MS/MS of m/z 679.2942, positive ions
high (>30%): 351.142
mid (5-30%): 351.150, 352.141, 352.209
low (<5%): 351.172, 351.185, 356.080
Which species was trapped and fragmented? [2M+Na]+. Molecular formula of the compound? C17H20N4O3. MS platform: Bruker timsTOF Pro 2. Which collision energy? 20 eV. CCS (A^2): 235.6.
